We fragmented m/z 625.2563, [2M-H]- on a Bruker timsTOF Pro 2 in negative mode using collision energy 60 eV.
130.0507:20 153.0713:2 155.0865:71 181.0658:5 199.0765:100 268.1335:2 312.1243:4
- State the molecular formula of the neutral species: C18H19NO4
- Name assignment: 4-[3-(naphthalen-2-yl)propanoyl]morpholine-3-carboxylic acid
- Best-matching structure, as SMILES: O=C(O)C1COCCN1C(=O)CCc1ccc2ccccc2c1
